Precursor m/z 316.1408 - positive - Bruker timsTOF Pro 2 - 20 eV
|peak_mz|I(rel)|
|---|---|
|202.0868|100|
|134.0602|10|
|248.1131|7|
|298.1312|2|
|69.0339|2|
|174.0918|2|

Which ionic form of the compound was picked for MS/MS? [M+H]+
What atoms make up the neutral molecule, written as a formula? C15H17N5O3
Assign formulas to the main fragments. 248.1131 C11H14N5O2+; 202.0868 C12H12NO2+; 134.0602 C8H8NO+
Putative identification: 2-(N-methylcyclopropaneamido)-N-[(5-oxo-4,5-dihydro-1H-1,2,4-triazol-3-yl)methyl]benzamide
What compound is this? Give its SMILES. CN(C(=O)C1CC1)c1ccccc1C(=O)NCc1n[nH]c(=O)[nH]1
